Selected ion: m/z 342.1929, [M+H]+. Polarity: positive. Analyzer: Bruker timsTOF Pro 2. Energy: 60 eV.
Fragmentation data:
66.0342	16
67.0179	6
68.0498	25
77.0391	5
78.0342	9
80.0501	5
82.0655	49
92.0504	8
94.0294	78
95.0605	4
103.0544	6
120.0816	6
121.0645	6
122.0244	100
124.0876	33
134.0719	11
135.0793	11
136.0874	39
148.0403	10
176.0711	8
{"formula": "C18H23N5O2", "fragments": "136.0874 C7H10N3+; 122.0244 C6H4NO2+; 94.0294 C5H4NO+", "name": "2-cyclobutoxy-N-[(5-cyclopropyl-4-methyl-4H-1,2,4-triazol-3-yl)methyl]-N-methylpyridine-4-carboxamide", "smiles": "CN(Cc1nnc(C2CC2)n1C)C(=O)c1ccnc(OC2CCC2)c1"}
